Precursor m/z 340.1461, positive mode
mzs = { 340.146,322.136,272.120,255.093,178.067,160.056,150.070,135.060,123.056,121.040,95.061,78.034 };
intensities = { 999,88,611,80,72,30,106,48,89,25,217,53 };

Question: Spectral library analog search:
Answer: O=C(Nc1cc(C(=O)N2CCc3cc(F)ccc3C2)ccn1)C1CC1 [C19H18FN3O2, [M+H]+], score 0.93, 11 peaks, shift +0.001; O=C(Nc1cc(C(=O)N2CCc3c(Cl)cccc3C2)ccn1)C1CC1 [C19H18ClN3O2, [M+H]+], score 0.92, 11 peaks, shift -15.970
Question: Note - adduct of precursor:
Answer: [M+H]+
Question: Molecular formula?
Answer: C19H18FN3O2
Question: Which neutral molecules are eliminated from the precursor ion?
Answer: H2O (water) to 322.136
Question: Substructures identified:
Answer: amide; benzene ring; pyridine; aryl fluoride
Question: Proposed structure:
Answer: c1ccc(F)c2c1CN(C(=O)c1ccnc(NC(=O)C3CC3)c1)CC2
Question: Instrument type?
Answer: Bruker timsTOF Pro 2
Question: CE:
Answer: stepped 20/40/60 eV
Question: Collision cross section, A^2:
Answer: 188.1
